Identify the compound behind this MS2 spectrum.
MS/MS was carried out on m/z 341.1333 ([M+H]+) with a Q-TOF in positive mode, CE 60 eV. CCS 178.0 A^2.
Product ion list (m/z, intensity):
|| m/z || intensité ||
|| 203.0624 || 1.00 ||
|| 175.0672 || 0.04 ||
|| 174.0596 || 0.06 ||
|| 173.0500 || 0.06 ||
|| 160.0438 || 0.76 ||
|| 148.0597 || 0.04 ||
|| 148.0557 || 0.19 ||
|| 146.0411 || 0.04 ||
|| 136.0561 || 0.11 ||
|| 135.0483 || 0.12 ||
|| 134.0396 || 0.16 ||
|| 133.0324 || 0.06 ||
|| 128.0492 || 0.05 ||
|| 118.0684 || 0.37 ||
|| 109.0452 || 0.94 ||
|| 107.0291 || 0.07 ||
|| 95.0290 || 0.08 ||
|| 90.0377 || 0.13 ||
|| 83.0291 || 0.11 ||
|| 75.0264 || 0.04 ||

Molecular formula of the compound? C16H21FN2O3S. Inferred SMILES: C(C(=O)NC(CO)C(=O)N1CCCSCC1)c1ccc(F)cc1.
